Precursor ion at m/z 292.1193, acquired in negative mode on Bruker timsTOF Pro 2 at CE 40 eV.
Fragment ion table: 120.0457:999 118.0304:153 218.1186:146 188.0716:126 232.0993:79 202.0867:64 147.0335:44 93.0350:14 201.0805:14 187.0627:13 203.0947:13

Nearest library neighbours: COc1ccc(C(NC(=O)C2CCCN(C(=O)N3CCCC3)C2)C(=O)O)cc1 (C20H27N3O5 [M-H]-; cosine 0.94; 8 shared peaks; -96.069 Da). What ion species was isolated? [M-H]-. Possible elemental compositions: C11H15F4N5 (+0.7 ppm), C15H19NO5 (+0.9 ppm), C9H20N5O4P (+4.4 ppm), C13H24FNOS2 (-6.0 ppm); 23 CHNOPSFCl formulas within 10 ppm. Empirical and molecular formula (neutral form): C15H19NO5. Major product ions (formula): 232.0993 C13H14NO3-; 218.1186 C13H16NO2-; 188.0716 C11H10NO2-; 120.0457 C7H6NO-; 118.0304 C7H4NO-. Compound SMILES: C1COCC(C(=O)NC(C(=O)O)c2ccc(OC)cc2)C1. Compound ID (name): 2-(4-methoxyphenyl)-2-[(oxan-3-yl)formamido]acetic acid.
